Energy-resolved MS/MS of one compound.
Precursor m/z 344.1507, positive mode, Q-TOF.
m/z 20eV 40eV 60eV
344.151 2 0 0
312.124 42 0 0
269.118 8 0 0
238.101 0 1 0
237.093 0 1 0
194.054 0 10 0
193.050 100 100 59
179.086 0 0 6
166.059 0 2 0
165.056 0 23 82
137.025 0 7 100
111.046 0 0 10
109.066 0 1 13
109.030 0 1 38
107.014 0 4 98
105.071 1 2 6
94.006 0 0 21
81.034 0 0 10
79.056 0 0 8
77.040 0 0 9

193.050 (C10H9O4+) dominates at low energy and 137.025 (C7H5O3+) at high energy.
{"adduct": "[M+H]+", "fragments": "312.124 C18H18NO4+; 193.050 C10H9O4+; 165.056 C9H9O3+; 137.025 C7H5O3+; 109.066 C7H9O+; 109.030 C6H5O2+; 107.014 C6H3O2+", "formula": "C19H21NO5", "smiles": "COCc1ccccc1CNC(=O)c1cc(OC)c2c(c1)OCCO2"}
